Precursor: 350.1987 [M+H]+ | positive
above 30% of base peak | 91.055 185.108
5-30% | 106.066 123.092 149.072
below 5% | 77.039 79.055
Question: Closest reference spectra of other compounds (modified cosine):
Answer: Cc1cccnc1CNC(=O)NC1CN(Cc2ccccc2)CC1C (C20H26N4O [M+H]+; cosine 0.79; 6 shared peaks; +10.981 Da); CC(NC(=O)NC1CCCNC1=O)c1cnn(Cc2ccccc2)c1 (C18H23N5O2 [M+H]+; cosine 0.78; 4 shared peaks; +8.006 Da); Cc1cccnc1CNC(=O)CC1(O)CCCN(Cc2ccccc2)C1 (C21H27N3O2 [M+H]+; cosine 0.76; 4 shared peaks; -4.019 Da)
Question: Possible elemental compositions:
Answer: C12H27F4N5S (-2.6 ppm), C20H23N5O (+3.3 ppm), C16H28FNO6 (+3.9 ppm); 27 CHNOPSFCl formulas within 10 ppm
Question: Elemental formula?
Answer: C20H23N5O
Question: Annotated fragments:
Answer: 185.108 C12H13N2+, 149.072 C8H9N2O+, 123.092 C7H11N2+, 106.066 C7H8N+, 91.055 C7H7+
Question: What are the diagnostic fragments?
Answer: 91.055 = benzyl/tropylium
Question: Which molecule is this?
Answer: 3-[1-(1-benzyl-1H-pyrazol-4-yl)ethyl]-1-[(6-methylpyridin-2-yl)methyl]urea
Question: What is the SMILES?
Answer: Cc1cccc(CNC(=O)NC(C)c2cnn(Cc3ccccc3)c2)n1
Question: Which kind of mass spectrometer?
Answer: Bruker timsTOF Pro 2
Question: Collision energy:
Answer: 40 eV
Question: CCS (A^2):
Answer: 184.2
